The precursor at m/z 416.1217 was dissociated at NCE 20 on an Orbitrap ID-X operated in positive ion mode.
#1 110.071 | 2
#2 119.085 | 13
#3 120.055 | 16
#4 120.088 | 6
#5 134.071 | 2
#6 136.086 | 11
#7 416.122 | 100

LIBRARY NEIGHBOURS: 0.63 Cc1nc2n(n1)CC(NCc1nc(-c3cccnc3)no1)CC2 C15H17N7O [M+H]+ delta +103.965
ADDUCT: [M+H]+
FORMULA: C21H16F3N3O3
FRAGMENTS: 136.086 C7H10N3+, 120.055 C6H6N3+
CLASS: Organoheterocyclic compounds > Benzoxazepines
SMILES: O=C1c2cc(-c3ccc(OC(F)(F)F)cc3)ccc2OCCN1Cc1ncccn1
NAME: Eleclazine
